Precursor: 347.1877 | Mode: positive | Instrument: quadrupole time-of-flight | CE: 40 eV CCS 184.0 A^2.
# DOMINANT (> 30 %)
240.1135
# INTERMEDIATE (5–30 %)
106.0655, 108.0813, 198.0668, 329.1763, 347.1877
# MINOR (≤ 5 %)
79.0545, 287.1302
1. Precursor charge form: [M+H]+
2. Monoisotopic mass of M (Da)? 346.1794
3. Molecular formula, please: C21H22N4O
4. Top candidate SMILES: CCc1cccc(C(=O)Nc2ccccc2-c2ncc3n2CCCC3)n1
